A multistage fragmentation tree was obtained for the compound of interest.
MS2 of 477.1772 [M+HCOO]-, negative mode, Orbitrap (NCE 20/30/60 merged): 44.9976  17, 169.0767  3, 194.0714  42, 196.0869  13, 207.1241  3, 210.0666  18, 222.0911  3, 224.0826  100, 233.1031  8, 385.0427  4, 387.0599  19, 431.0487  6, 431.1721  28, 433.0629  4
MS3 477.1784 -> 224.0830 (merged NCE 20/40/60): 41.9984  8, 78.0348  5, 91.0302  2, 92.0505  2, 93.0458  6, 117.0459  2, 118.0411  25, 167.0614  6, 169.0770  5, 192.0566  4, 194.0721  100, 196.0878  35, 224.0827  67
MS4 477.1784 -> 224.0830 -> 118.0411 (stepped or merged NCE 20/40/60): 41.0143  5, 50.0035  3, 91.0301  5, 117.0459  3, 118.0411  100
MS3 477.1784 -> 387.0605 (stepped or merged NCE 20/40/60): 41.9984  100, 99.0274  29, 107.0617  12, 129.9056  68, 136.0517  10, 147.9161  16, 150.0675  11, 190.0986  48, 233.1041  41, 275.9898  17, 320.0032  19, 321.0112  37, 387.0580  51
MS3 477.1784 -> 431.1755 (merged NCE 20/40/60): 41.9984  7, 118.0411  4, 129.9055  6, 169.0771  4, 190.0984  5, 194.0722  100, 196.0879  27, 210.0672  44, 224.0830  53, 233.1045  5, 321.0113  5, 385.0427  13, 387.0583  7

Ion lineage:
C25H25N4O6- -(C12H15NO5)-> C13H10N3O- -(C7H6O)-> C6H4N3-
C25H25N4O6- -(CH2O2)-> C24H23N4O4-
1. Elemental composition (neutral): C24H24N4O4
2. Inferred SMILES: CC(NC(=O)Cn1c(=O)n(-c2ccccc2)c2ncccc21)c1ccc(OC)c(OC)c1
3. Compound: N-[1-(3,4-DIMETHOXYPHENYL)ETHYL]-2-{2-OXO-3-PHENYL-1H,2H,3H-IMIDAZO[4,5-B]PYRIDIN-1-YL}ACETAMIDE
